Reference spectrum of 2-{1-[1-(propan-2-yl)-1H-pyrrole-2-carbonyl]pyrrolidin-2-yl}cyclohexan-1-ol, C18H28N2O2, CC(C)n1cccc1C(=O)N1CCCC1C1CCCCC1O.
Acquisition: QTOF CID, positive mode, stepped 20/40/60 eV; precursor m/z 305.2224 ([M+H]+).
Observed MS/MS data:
[94.029, 62] C5H4NO+, [136.077, 100] C8H10NO+, [152.144, 17] C10H18N+, [196.134, 3] C11H18NO2+, [287.213, 21] C18H27N2O+, [305.222, 35] C18H29N2O2+
